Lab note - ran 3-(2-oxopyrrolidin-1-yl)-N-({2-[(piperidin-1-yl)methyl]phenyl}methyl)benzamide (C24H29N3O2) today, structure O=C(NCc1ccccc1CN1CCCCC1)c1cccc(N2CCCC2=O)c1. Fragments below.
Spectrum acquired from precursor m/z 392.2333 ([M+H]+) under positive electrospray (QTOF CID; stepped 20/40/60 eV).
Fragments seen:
big peaks [30-100%] | 160.0766, 188.0716, 392.2343
mid-size peaks [5-30%] | 105.0702, 188.1441
small peaks [0-5%] | 115.0545, 117.0577, 117.0704, 118.0659, 132.0450, 132.0815, 307.1441
Ion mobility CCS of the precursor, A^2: 198.2
